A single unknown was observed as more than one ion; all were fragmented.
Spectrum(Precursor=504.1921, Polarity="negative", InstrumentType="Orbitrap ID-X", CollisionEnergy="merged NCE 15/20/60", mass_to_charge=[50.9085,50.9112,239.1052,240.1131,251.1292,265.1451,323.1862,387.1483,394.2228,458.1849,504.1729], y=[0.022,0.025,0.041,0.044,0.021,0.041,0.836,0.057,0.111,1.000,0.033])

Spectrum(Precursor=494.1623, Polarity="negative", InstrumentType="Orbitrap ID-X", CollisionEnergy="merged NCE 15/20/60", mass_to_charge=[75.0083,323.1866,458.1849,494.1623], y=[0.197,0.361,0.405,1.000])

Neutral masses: 459.1939 from 504.1921 as [M+HCOO]-, 459.1929 from 494.1623 as [M+Cl]-.
Elemental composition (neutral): C22H29N5O4S. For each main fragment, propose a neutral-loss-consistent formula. from the [M+HCOO]- precursor, 458.1849 C22H28N5O4S-; 387.1483 C19H23N4O3S-. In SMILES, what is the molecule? CCNC(=O)Nc1ccc(-c2nc(N3CCOCC3C)c3c(n2)C(C)(C)S(=O)(=O)C3)cc1.
